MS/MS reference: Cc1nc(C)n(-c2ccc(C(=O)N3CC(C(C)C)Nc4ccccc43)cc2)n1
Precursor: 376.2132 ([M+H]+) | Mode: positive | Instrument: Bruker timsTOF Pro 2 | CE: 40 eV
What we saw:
big peaks, over 30%: [173.0955 [C12H13O+]	376.2138 [C22H26N5O+]]
mid-size peaks, 5 to 30%: [133.0767 [C8H9N2+]	159.0560 [C9H7N2O+]	187.1106	200.0822 [C11H10N3O+]	332.1517 [C19H18N5O+]]
small peaks, up to 5%: [306.1353 [C17H16N5O+]]
